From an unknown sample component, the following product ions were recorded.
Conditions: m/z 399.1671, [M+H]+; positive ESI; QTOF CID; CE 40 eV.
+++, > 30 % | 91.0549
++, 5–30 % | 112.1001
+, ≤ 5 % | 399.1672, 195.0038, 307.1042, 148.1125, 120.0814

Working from [M+H]+: M = 399.1671 - 1.0073 = 398.1598 Da.
My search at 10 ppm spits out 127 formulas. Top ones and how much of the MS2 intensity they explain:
C21H26N4S2 -0.2 ppm, 100%
C13H22N10O3S +0.3 ppm, 100%
C20H22N4O5 +2.0 ppm, 100%
C18H24F2N4O2S +2.6 ppm, 100%
Coverage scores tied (C18H24F2N4O2S, C21H26N4S2); formula set to C18H24F2N4O2S (+2.6 ppm, RDBE 8).
Annotated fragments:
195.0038 C5H5F2N2O2S+, loss of C13H20N2
112.1001 C6H12N2+, loss of C12H13F2N2O2S
Which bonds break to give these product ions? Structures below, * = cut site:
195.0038 *S(=O)(=O)c1cnn(CC(F)F)c1
112.1001 *N1CCCN(*)C(C)C1
Record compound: 4-benzyl-1-{[1-(2,2-difluoroethyl)-1H-pyrazol-4-yl]sulfonyl}-2-methyl-1,4-diazepane [C18H24F2N4O2S] CC1CN(Cc2ccccc2)CCCN1S(=O)(=O)c1cnn(CC(F)F)c1
Exact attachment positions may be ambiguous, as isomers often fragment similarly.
